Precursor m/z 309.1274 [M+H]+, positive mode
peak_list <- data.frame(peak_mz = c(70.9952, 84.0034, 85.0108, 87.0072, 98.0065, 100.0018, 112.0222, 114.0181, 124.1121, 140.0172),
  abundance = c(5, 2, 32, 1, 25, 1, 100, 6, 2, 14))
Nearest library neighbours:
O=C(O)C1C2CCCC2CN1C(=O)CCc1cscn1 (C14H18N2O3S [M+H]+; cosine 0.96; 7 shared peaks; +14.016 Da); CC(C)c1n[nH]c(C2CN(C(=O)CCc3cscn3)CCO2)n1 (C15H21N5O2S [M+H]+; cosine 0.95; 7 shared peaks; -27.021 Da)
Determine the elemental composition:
C15H20N2O3S
What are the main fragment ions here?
140.0172 C6H6NOS+, 114.0181 C4H4NO3+, 112.0222 C5H6NS+, 98.0065 C4H4NS+
Compound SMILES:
O=C(O)C1CC2CCCCC2N1C(=O)CCc1cscn1
Which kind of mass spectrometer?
Bruker timsTOF Pro 2
CE:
60 eV
CCS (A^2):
170.2
